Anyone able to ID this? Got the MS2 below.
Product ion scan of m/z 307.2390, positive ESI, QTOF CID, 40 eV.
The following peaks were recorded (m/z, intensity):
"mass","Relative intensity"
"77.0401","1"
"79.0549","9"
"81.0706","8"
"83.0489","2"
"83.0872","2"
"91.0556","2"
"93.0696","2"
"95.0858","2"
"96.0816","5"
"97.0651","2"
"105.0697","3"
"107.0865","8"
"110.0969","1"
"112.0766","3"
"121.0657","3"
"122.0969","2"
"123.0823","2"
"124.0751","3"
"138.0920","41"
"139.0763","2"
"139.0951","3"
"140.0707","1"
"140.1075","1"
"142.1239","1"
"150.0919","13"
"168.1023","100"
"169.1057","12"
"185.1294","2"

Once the [M+H]+ adduct is accounted for, M = 307.2390 - 1.0073 = 306.2317 Da.
10 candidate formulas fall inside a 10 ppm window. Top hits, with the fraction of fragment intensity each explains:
C11H30N8S +1.0 ppm, 60%
C18H30N2O2 +3.3 ppm, 94%
C13H31ClN6 +6.0 ppm, 52%
C11H27FN8O +8.3 ppm, 58%
C23H30 -9.9 ppm, 16%
A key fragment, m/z 112.0766, matches C6H10NO+ derived from C18H30N2O2 and has no counterpart in C11H30N8S.
Record: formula C18H30N2O2; mass accuracy +3.3 ppm; RDBE 5; chosen by fragment support.
Breaking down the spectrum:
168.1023 C9H14NO2+, loss of C9H17N
150.0919 C9H12NO+, loss of C9H19NO
138.0920 C8H12NO+, loss of C10H19NO
81.0706 C6H9+, loss of C12H22N2O2
79.0549 C6H7+, loss of C12H24N2O2
Each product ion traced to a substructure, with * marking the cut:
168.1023 *C(=O)N1CCC2(CCOCC2)C1
138.0920 *N1CCC2(CCOCC2)C1
Spectrum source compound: C1CCC=C(CCNC(=O)N2CCC3(CCOCC3)C2)CC1, C18H30N2O2.
